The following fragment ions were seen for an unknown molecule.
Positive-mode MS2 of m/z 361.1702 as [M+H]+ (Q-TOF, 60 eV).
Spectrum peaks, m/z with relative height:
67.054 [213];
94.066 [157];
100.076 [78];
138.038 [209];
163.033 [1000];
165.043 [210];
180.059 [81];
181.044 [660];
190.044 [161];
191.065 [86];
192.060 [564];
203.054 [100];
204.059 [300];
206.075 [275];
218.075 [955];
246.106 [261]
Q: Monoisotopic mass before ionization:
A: 360.1620
Q: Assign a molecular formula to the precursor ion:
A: C18H25N4O2S+
Q: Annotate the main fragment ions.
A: 218.075 C11H12N3S+, 206.075 C10H12N3S+, 204.059 C10H10N3S+, 192.060 C9H10N3S+, 163.033 C8H7N2S+
Q: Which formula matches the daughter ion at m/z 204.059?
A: C10H10N3S+
Q: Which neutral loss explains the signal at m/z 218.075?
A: C7H13NO2
Q: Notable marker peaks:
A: 100.076 = methylene-morpholinium
Q: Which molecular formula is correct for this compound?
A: C18H24N4O2S
Q: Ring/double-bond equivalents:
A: 9
Q: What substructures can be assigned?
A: amide; aniline nitrogen; piperidine; morpholine; thiophene; pyrimidine
Q: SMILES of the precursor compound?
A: Cc1sc2ncnc(N3CCCC(C(=O)N4CCOCC4)C3)c2c1C
